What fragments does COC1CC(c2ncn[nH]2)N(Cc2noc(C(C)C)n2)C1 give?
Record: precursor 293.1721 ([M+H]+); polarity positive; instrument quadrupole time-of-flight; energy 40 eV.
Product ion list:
<80.0503, 0.07> C5H6N+; <82.0409, 0.03> C3H4N3+; <86.0608, 0.72> C4H8NO+; <95.0610, 0.06> C5H7N2+; <96.0567, 0.15> C4H6N3+; <112.0762, 0.09> C6H10NO+; <120.0566, 0.30> C6H6N3+; <122.0721, 0.29> C6H8N3+; <132.0561, 0.03> C7H6N3+; <147.0674, 0.04> C7H7N4+; <149.0829, 0.19> C7H9N4+; <181.1096, 1.00> C8H13N4O+.
CCS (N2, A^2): 169.1
